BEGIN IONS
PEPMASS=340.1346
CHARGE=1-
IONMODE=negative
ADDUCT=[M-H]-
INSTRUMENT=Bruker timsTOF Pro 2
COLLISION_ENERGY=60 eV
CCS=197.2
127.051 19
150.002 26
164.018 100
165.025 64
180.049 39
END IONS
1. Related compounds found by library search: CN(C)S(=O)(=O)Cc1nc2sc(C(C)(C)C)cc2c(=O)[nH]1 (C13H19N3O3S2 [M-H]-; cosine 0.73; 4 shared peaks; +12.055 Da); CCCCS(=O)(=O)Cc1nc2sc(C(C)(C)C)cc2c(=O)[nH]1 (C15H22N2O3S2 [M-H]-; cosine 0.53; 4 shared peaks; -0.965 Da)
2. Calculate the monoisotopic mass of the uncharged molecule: 341.1409
3. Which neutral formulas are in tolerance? C8H20F5N7S (-0.7 ppm), C15H23N3O4S (+2.8 ppm), C12H21F2N3O6 (+6.0 ppm), C12H25Cl2N5O2 (+9.8 ppm); 55 CHNOPSFCl formulas within 10 ppm
4. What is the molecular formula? C15H23N3O4S
5. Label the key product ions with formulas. 180.049 C9H10NOS-; 127.051 C5H7N2O2-
6. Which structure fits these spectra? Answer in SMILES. CCNC(=O)CNC(=O)Nc1sc(C(C)(C)C)cc1C(=O)OC
